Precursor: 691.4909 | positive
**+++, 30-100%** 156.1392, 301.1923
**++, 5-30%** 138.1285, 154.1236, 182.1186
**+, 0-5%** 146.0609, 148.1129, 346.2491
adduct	[2M+H]+
formula	C20H31N3O2
groups	tertiary amine; urea; benzene ring; piperidine
smiles	CN(C)Cc1ccc(CNC(=O)N2CCC(C3CCCO3)CC2)cc1
name	N-({4-[(dimethylamino)methyl]phenyl}methyl)-4-(oxolan-2-yl)piperidine-1-carboxamide
instrument	Bruker timsTOF Pro 2
collision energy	60 eV
ccs	262.3
